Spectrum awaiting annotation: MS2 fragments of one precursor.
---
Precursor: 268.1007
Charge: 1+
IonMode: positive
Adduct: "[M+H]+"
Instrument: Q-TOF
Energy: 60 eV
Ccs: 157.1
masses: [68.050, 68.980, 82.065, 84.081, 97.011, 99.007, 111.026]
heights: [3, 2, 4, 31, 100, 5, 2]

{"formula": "C13H17NO3S", "smiles": "CC1(C(=O)O)CCN(C(=O)CCc2cccs2)C1"}
